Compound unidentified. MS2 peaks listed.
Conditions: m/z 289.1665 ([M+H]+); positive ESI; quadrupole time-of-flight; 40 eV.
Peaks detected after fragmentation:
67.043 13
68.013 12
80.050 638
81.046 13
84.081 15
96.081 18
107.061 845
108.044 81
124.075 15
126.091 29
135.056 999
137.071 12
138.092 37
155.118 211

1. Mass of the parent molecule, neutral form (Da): 288.1586
2. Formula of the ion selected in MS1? C15H21N4O2+
3. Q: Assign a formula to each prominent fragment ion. 135.056 C7H7N2O+; 107.061 C6H7N2+; 80.050 C5H6N+
4. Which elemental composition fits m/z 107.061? C6H7N2+
5. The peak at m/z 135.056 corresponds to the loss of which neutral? C8H14N2O
6. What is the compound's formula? C15H20N4O2
7. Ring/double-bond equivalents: 8
8. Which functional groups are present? amide; lactam; piperidine; pyrazole
9. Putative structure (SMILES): CN1CC2C(CCCN2C(=O)c2c[nH]nc2C2CC2)C1=O
